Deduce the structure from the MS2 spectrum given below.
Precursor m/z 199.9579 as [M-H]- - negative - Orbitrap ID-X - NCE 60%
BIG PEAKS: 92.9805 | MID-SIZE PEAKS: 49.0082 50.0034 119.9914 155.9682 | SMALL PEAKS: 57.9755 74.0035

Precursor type [M-H]-; M(neutral) = 199.9579 + 1.0073 = 200.9652 Da.
formula_candidates=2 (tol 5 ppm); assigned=C7H4ClNO2S; error=+0.2 ppm; rdbe=6
What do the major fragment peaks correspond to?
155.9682 C6H3ClNS-, loss of carbon dioxide (CO2)
119.9914 C6H2NS-, loss of CHClO2
Correct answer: O=C(O)c1cc2cc(Cl)sc2[nH]1 with formula C7H4ClNO2S
